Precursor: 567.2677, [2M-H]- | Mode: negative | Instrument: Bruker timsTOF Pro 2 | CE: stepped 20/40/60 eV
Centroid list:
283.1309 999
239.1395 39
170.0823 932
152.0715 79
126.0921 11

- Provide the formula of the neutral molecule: C13H20N2O5
- Fragment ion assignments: 283.1309 C13H19N2O5-, 170.0823 C8H12NO3-, 152.0715 C8H10NO2-
- Exam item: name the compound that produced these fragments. 4-[5-oxo-1-(propan-2-yl)pyrrolidine-3-carbonyl]morpholine-3-carboxylic acid
- Suggested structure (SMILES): CC(C)N1CC(C(=O)N2CCOCC2C(=O)O)CC1=O
